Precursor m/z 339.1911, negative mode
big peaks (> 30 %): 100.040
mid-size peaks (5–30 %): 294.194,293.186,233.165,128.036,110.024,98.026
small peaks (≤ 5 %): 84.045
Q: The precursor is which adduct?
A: [M+HCOO]-
Q: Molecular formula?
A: C16H26N2O3
Q: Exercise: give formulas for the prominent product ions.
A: 294.194 C16H26N2O3-; 100.040 C4H6NO2-; 98.026 C4H4NO2-
Q: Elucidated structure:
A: O=C(NCC1C2CC3CC(C2)CC1C3)NC1COCC1O
Q: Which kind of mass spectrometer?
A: Bruker timsTOF Pro 2
Q: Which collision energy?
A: 40 eV
Q: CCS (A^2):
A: 196.2
